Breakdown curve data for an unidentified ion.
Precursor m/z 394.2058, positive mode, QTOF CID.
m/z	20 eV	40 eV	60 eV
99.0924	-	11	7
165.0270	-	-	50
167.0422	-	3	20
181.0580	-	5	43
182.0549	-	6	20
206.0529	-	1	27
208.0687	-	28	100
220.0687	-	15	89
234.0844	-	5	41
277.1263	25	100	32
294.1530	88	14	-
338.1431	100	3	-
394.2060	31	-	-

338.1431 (C15H18F2N5O2+) is most intense at low collision energy but is overtaken by 208.0687 (C10H8F2N3+) at high collision energy.
{"adduct": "[M+H]+", "fragments": "338.1431 C15H18F2N5O2+, 294.1530 C14H18F2N5+, 277.1263 C14H15F2N4+, 234.0844 C12H10F2N3+, 220.0687 C11H8F2N3+, 208.0687 C10H8F2N3+, 206.0529 C10H6F2N3+, 167.0422 C8H5F2N2+", "formula": "C19H25F2N5O2", "smiles": "CN1CCN(c2ncnc3cc(F)c(F)cc23)C(CNC(=O)OC(C)(C)C)C1"}
